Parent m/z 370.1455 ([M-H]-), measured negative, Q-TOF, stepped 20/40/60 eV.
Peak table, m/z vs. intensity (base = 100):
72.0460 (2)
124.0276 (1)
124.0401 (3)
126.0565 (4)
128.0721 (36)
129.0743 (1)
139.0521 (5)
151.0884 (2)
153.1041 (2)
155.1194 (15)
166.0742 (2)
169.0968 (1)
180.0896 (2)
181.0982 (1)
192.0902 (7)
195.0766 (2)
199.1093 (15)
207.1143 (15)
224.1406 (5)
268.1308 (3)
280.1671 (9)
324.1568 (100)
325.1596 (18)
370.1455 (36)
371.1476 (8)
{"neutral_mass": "371.1515", "precursor_ion": "C16H24N3O5S-", "fragments": "324.1568 C15H22N3O5-, 280.1671 C14H22N3O3-, 224.1406 C11H18N3O2-, 207.1143 C11H15N2O2-, 199.1093 C9H15N2O3-, 155.1194 C8H15N2O-, 139.0521 C6H7N2O2-, 128.0721 C6H10NO2-", "formula": "C16H25N3O5S", "rdbe": "6", "smiles": "O=C(C1CSCN1C(=O)CC)N(C)CC(=O)N1CCCC(C(=O)O)C1"}
